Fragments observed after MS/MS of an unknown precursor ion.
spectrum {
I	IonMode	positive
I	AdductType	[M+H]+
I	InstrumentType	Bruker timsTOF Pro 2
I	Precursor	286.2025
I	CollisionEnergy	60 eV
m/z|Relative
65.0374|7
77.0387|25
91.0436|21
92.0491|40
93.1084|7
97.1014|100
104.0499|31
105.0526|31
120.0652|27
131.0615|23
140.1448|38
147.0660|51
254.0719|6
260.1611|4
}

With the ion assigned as [M+H]+, the free molecule has mass 286.2025 - 1.0073 = 285.1952.
My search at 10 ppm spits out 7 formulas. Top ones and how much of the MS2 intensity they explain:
C16H23N5 -0.4 ppm, 75%
C13H24FN5O -4.4 ppm, 62%
C16H28FNS +9.0 ppm, 62%
Taking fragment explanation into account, C16H23N5 ranks highest (-0.4 ppm; RDBE 8).
What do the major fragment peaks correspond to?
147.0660 C7H7N4+, loss of C9H17N
140.1448 C9H18N+, loss of C7H6N4
97.1014 C7H13+, loss of C9H11N5
77.0387 C6H5+, loss of C10H19N5; phenyl
65.0374 C5H5+, loss of C11H19N5
These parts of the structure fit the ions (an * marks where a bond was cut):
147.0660 *c1nnnn1-c1ccccc1
140.1448 *CN(C)C1CCCCCC1
97.1014 *C1CCCCCC1
77.0387 *c1ccccc1
The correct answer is N-methyl-N-[(1-phenyl-1H-1,2,3,4-tetrazol-5-yl)methyl]cycloheptanamine, C16H23N5, SMILES CN(Cc1nnnn1-c1ccccc1)C1CCCCCC1.
